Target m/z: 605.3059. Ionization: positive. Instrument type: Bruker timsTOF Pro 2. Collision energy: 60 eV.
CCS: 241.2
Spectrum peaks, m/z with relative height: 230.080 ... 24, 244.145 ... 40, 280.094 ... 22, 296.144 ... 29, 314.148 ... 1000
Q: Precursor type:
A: [2M+Na]+
Q: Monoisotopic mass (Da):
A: 291.1583
Q: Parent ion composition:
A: C30H42N6NaO6+
Q: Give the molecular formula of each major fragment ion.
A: 314.148 C15H21N3NaO3+; 244.145 C14H18N3O+
Q: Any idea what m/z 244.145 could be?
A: C14H18N3O+
Q: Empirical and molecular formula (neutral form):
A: C15H21N3O3
Q: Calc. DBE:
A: 7
Q: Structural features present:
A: amide, alcohol, furan, pyrazole
Q: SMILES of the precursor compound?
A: CC(C)C(C)(O)CNC(=O)c1cn(C)nc1-c1ccoc1
